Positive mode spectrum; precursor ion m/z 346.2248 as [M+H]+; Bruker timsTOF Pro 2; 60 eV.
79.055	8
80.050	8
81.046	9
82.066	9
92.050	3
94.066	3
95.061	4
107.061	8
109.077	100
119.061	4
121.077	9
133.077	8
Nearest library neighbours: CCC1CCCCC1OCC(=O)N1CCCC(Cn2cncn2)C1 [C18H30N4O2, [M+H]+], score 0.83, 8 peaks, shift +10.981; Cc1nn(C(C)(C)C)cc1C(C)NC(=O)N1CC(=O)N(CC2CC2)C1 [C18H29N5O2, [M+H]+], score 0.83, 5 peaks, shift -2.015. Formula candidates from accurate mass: C13H30F3N5S (+0.4 ppm), C18H27N5O2 (+3.0 ppm), C15H31N5O2S (-6.7 ppm), C15H28F5N3 (-8.2 ppm); 17 CHNOPSFCl formulas within 10 ppm. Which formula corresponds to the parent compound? C18H27N5O2. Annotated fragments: 121.077 C7H9N2+; 109.077 C6H9N2+; 107.061 C6H7N2+; 82.066 C5H8N+; 81.046 C4H5N2+. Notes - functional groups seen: amide, alcohol, pyrrolidine, pyrazole. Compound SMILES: Cc1cc(C)n(CC(=O)N2CC(CO)C(c3cnn(C(C)C)c3)C2)n1.
